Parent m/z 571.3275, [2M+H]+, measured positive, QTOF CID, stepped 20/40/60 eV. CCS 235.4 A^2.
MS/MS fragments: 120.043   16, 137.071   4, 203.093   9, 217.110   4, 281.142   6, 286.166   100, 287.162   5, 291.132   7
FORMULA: C15H19N5O
NAME: 2-methyl-5-[2-(5-methyl-1H-1,2,4-triazol-3-yl)piperidine-1-carbonyl]pyridine
SMILES: Cc1ccc(C(=O)N2CCCCC2c2n[nH]c(C)n2)cn1
